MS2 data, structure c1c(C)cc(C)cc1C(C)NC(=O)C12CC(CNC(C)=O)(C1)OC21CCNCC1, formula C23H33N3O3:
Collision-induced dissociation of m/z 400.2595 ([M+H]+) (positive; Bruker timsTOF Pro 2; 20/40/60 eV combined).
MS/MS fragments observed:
```text
[400.2603,82%] = C23H34N3O3+
[382.2491,29%] = C23H32N3O2+
[371.2339,18%] = C22H31N2O3+
[268.1660,33%] = C13H22N3O3+
[251.1422,14%]
[250.1556,18%] = C13H20N3O2+
[239.1401,21%] = C12H19N2O3+
[233.1297,14%] = C13H17N2O2+
[225.1607,21%] = C12H21N2O2+
[221.1292,16%] = C12H17N2O2+
[174.0925,34%] = C11H12NO+
[162.0929,28%] = C10H12NO+
[148.1132,15%] = C10H14N+
[146.0974,14%] = C10H12N+
[133.1021,100%] = C10H13+
[131.0834,14%]
[119.0865,16%] = C9H11+
[105.0707,16%] = C8H9+
[91.0549,12%] = C7H7+
```
Collision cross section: 203.8
